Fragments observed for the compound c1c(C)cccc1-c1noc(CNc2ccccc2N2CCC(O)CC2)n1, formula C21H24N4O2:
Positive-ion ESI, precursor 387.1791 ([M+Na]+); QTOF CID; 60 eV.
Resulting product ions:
s [>30%] at m/z 142.0513 [C7H7N2Na+] / 171.0559 / 213.0474 / 143.0609 [C9H7N2+].
m [5-30%] at m/z 187.1208 / 132.0754.
Collision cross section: 191.9
